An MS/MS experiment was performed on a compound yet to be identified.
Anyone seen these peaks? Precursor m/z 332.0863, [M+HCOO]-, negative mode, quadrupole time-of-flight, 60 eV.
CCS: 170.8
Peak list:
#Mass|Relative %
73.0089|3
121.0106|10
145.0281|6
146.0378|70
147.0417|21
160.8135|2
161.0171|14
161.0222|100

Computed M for [M+HCOO]-: 332.0863 - 44.9982 = 287.0881
formula_candidates=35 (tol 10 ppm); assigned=C12H12F3N3O2; error=-0.2 ppm; rdbe=7
With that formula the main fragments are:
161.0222 C7H4F3O-, loss of C6H9N3O3
145.0281 C7H4F3-, loss of C6H9N3O4
Substructures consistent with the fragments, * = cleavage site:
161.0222 *Oc1cccc(C(F)(F)F)c1
145.0281 *c1cccc(C(F)(F)F)c1
Compound: OC(COc1cccc(C(F)(F)F)c1)Cn1cnnc1; Formula: C12H12F3N3O2
